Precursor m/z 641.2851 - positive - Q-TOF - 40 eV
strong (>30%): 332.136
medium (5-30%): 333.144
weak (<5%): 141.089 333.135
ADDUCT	[2M+Na]+
NEUTRAL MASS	309.1477
FORMULA	C18H19N3O2
SMILES	O=C1NCC(C(=O)NCC(c2ccccc2)c2ccccc2)N1
